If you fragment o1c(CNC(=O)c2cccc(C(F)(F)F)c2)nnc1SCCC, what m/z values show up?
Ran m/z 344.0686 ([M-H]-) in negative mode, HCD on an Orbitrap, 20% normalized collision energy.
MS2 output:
strong (>30%): 41.9981 [CNO-] 143.0279 [C5H7N2OS-]
medium (5-30%): 227.0429 344.0681 [C14H13F3N3O2S-]
weak (<5%): 75.0269 [C3H7S-] 177.0498 226.0346
